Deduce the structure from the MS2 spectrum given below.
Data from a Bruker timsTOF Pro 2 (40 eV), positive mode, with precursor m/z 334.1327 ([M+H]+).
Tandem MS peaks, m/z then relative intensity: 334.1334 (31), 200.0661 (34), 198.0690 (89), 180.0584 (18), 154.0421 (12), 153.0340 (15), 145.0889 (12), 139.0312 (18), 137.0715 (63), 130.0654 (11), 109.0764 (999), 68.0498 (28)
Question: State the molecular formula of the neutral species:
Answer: C17H20ClN3O2
Question: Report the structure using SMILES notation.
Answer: c1(C2CN(C(=O)Cc3c(C)n[nH]c3C)CCO2)ccc(Cl)cc1
